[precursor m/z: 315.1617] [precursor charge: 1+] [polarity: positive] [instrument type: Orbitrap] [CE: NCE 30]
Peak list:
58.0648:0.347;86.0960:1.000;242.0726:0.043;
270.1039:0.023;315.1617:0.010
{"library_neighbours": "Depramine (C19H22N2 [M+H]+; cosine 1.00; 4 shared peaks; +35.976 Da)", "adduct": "[M+H]+", "candidate_formulas": "C11H27ClN4O2S (+0.3 ppm), C19H23ClN2 (-1.8 ppm), C20H18N4 (+4.1 ppm); 16 CHNOPSFCl formulas within 5 ppm", "formula": "C19H23ClN2", "fragments": "242.0726 C15H13ClN+, 86.0960 C5H12N+, 58.0648 C3H8N+", "smiles": "c12ccc(Cl)cc1N(CCCN(C)C)c1ccccc1CC2", "name": "clomipramine"}
